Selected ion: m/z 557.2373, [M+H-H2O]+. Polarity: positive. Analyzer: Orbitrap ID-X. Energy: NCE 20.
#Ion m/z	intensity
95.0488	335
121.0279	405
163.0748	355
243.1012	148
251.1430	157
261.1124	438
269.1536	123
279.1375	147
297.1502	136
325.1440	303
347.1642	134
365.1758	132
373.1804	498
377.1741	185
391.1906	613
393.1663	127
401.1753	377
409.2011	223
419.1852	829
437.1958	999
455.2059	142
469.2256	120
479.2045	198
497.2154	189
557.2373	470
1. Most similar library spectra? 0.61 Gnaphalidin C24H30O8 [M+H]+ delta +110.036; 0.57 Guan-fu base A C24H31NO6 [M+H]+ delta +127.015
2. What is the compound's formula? C30H38O11
3. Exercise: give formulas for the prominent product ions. 437.1958 C26H29O6+; 419.1852 C26H27O5+; 391.1906 C25H27O4+; 325.1440 C20H21O4+; 261.1124 C15H17O4+; 163.0748 C10H11O2+; 121.0279 C7H5O2+; 95.0488 C6H7O+
4. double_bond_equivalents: 12
5. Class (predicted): Lipids and lipid-like molecules / Prenol lipids
6. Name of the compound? Isochuanliansu
7. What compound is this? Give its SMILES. CC(=O)OC1CC(O)C23COC(O)C1(C)C2CC(O)C1(C)C2C(=O)CC(c4ccoc4)C2(C)C(OC(C)=O)C(=O)C13
8. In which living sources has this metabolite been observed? Melia azedarach
